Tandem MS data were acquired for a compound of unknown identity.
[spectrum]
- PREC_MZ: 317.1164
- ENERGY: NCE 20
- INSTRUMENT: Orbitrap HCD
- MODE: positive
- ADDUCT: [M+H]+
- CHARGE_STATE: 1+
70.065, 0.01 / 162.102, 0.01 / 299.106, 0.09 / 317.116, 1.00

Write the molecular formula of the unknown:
C16H17ClN4O
Which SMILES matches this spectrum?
O=C(NCc1nccc(N2CCCC2)n1)c1cccc(Cl)c1
